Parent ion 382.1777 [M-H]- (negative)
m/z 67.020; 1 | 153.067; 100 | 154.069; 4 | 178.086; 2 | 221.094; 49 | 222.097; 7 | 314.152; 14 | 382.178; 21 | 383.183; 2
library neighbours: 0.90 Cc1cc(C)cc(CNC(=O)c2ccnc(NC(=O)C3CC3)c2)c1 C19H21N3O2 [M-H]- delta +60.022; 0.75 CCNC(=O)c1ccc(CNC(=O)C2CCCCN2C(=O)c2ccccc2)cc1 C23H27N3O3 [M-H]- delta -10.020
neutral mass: 383.1845
candidate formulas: C21H25N3O4 (+1.2 ppm), C15H34N3O2PS2 (+5.1 ppm), C13H30ClN7O2S (-5.3 ppm); 69 CHNOPSFCl formulas within 10 ppm
formula: C21H25N3O4
smiles: c1(C(=O)NCC)ccc(CNC(=O)C2CCCCN2C(=O)c2ccco2)cc1
instrument: Bruker timsTOF Pro 2
collision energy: stepped 20/40/60 eV
ccs: 201.7
